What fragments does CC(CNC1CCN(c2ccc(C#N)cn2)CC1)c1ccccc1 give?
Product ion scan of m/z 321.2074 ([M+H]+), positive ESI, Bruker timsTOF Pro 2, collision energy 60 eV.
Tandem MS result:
s (>30%): 91.0547 [C7H7+] / 103.0296 [C6H3N2+] / 132.0560 [C7H6N3+]
m (5-30%): 76.0187 [C5H2N+] / 105.0451 [C6H5N2+] / 131.0609 [C8H7N2+] / 144.0555 [C8H6N3+] / 158.0715 [C9H8N3+]
CCS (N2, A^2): 180.3
